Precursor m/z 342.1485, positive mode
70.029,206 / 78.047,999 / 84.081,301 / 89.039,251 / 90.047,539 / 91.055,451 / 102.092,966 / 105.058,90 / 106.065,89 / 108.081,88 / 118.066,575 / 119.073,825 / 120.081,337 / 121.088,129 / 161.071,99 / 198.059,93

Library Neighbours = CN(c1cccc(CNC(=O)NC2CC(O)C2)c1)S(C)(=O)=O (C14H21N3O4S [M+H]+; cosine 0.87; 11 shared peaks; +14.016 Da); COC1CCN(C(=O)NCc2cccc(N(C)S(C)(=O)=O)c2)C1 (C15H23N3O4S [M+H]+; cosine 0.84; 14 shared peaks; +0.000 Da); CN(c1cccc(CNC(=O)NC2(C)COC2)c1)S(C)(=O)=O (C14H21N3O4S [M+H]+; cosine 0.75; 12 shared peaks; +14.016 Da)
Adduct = [M+H]+
Formula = C15H23N3O4S
Fragments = 119.073 C8H9N+, 118.066 C8H8N+, 102.092 C5H12NO+, 90.047 C7H6+, 78.047 C6H6+
Groups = aniline nitrogen; sulfonamide; urea; benzene ring; morpholine
Smiles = CC1COCCN1C(=O)NCc1cccc(N(C)S(C)(=O)=O)c1
Instrument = Bruker timsTOF Pro 2
Collision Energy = 60 eV
Ccs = 173.9
